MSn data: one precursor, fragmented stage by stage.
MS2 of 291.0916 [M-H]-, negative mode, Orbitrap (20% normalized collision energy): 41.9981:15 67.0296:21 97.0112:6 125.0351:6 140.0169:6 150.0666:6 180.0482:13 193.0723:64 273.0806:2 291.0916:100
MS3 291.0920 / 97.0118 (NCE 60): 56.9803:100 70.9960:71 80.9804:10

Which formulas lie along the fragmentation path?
C13H15N4O2S-, minus C8H10N4O2 gives C5H5S-
Formula: C13H16N4O2S
Smiles: Cc1csc(C(=O)NC(C)(Cn2cccn2)C(N)=O)c1
